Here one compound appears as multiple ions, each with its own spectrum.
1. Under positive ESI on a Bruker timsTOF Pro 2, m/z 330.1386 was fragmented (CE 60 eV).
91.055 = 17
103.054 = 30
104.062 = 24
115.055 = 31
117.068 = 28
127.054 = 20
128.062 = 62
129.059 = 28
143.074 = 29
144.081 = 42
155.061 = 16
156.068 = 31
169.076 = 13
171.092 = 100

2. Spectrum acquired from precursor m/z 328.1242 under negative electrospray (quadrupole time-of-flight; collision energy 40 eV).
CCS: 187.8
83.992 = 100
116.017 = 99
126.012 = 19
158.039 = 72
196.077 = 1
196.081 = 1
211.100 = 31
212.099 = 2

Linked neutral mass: 329.1313 from 330.1386 as [M+H]+, 329.1315 from 328.1242 as [M-H]-
1. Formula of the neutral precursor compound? C16H19N5OS
2. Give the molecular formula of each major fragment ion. from the [M-H]- precursor, 158.039 C5H8N3OS-; 126.012 C4H4N3S-; 83.992 C3H2NS-
3. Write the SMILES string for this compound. COCCc1nsc(NCc2ccc(-n3cccn3)cc2C)n1
